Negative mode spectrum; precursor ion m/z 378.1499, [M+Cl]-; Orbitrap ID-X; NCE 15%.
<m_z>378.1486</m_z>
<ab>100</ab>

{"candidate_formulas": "C10H26FN7O3S (+0.9 ppm), C18H22FN5O (-1.0 ppm), C13H22F5N5 (+2.8 ppm), C17H26FNO5 (+2.9 ppm), C15H23F2N5O2 (-4.3 ppm); 18 CHNOPSFCl formulas within 5 ppm", "formula": "C18H22FN5O"}
